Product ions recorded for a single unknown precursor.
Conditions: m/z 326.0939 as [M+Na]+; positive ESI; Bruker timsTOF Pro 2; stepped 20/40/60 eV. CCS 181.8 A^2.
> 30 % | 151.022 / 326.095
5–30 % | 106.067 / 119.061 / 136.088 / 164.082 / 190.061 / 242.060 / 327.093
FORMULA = C15H17N3O2S
GROUPS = amide; pyrrolidine; thiophene
NAME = 3-(1-{4H,5H,6H-cyclopenta[b]thiophene-2-carbonyl}pyrrolidin-2-yl)-5-methyl-1,2,4-oxadiazole
SMILES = Cc1nc(C2CCCN2C(=O)c2cc3c(s2)CCC3)no1
